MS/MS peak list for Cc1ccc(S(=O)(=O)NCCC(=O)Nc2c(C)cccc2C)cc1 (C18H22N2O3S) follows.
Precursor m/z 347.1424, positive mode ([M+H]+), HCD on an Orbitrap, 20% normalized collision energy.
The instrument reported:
347.1423 9 C18H23N2O3S+
329.1320 2 C18H21N2O2S+
244.0640 4
226.0534 3 C10H12NO3S+
184.0426 100 C8H10NO2S+
155.0161 10 C7H7O2S+
139.0211 2 C7H7OS+
122.0962 21 C8H12N+
